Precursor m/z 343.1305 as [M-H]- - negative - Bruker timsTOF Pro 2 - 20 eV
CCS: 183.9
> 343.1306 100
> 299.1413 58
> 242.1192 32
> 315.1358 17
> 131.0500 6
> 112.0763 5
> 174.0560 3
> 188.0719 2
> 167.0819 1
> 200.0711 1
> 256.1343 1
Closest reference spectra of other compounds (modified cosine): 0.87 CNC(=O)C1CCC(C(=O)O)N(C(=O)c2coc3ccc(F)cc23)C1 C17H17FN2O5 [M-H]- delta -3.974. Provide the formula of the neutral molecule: C18H20N2O5. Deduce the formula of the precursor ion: C18H19N2O5-. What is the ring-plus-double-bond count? 10. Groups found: carboxylic acid; amide; benzene ring; piperidine; furan. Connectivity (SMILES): CNC(=O)C1CCC(C(=O)O)N(C(=O)c2coc3c(C)cccc23)C1. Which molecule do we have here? (2S,5S)-1-(7-methyl-1-benzofuran-3-carbonyl)-5-(methylcarbamoyl)piperidine-2-carboxylic acid.
